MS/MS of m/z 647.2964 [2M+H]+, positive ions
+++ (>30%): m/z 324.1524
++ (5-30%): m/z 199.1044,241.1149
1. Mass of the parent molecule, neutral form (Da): 323.1445
2. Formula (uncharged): C16H19F2N3O2
3. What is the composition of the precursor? C32H39F4N6O4+
4. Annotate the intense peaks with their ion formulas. 241.1149 C12H15F2N2O+; 199.1044 C10H13F2N2+
5. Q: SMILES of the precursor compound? O=C1CCC(CC(=O)N2CCN(c3cccc(F)c3F)CC2)N1
6. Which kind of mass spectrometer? Bruker timsTOF Pro 2
7. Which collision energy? 40 eV
8. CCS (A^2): 249.3
